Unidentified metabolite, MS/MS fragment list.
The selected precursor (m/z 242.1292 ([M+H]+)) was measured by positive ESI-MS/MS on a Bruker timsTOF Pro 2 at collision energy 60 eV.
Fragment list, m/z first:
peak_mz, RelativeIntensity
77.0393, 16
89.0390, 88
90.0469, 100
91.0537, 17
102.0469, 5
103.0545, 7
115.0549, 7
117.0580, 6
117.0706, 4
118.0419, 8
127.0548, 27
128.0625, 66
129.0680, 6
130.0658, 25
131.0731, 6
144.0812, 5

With [M+H]+ as the ion type, we get M = 242.1292 - 1.0073 = 241.1219.
formula_candidates=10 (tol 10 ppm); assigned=C14H15N3O; error=+1.7 ppm; rdbe=9
Peak-by-peak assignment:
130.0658 C9H8N+, loss of C5H8N2O
103.0545 C8H7+, loss of C6H9N3O
90.0469 C7H6+, loss of C7H10N3O
89.0390 C7H5+, loss of C7H11N3O
77.0393 C6H5+, loss of C8H11N3O; phenyl
Substructures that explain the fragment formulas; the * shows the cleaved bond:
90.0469 *Cc1ccc(*)cc1
89.0390 *Cc1ccc(*)cc1
77.0393 *c1ccc(*)cc1
The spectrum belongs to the C14H15N3O compound O=C(NC1CC1)c1ccc(Cn2cccn2)cc1.
